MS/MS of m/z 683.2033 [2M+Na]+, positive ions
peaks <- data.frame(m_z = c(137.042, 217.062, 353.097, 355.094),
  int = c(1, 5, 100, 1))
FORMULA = C14H22N2O3S2
FRAGMENTS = 217.062 C6H14N2NaO3S+
RDBE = 5
SMILES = O=C(CS(=O)(=O)NC)N(Cc1cc2c(s1)CCC2)C(C)C
INSTRUMENT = Bruker timsTOF Pro 2
COLLISION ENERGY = 40 eV
CCS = 255.7
